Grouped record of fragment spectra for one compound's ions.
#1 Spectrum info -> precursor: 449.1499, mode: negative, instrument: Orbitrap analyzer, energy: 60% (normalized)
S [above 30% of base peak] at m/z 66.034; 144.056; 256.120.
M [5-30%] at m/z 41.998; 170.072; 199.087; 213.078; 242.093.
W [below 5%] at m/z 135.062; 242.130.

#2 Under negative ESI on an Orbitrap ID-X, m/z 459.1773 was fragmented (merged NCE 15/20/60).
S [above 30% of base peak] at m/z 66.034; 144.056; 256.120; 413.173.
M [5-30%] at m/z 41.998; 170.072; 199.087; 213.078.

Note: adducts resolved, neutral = 414.1805 from 449.1499 as [M+Cl]-; 414.1791 from 459.1773 as [M+HCOO]-.
FORMULA	C23H22N6O2
FRAGMENTS	from the [M+HCOO]- precursor, 413.173 C23H21N6O2-, 256.120 C13H14N5O-, 144.056 C8H6N3-, 66.034 C4H4N-, 41.998 CNO-
NAME	2-(1H-INDOL-3-YL)-1-{4-[5-(PYRIDIN-4-YL)-1H-PYRAZOLE-3-CARBONYL]PIPERAZIN-1-YL}ETHAN-1-ONE
SMILES	O=C(Cc1c[nH]c2ccccc12)N1CCN(C(=O)c2cc(-c3ccncc3)n[nH]2)CC1
